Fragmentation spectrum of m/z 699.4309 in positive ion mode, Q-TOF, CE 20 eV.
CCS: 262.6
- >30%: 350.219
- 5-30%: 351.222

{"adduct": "[2M+H]+", "neutral_mass": "349.2114", "formula": "C17H27N5O3", "smiles": "COCCN1C(=O)NC2CN(C(=O)c3cnn(C(C)C)c3C)CCC21"}
